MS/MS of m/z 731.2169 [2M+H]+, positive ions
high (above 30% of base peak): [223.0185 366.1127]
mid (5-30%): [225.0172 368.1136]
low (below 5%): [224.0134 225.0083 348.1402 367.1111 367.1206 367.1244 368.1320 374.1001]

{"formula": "C16H19N3O5S", "precursor_ion": "C32H39N6O10S2+", "fragments": "224.0134 C8H6N3O3S+", "groups": "ester, amide, methoxy, piperidine, thiophene, pyrimidine", "smiles": "COC(=O)C1CCN(C(=O)c2cc3c(=O)n(C)c(=O)n(C)c3s2)CC1", "name": "methyl 1-(1,3-dimethyl-2,4-dioxo-1,2,3,4-tetrahydrothieno[2,3-d]pyrimidine-6-carbonyl)piperidine-4-carboxylate", "instrument": "Bruker timsTOF Pro 2", "collision_energy": "stepped 20/40/60 eV", "ccs": "257.3"}
